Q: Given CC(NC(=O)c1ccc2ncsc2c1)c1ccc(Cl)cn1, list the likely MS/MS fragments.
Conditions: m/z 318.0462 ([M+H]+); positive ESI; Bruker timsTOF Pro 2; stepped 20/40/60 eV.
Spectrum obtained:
[162.0013;999|134.0064;614|140.0266;331|318.0463;132|179.0279;46|106.9953;41|90.0340;40|111.9951;25|104.0496;22]
Collision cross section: 173.4
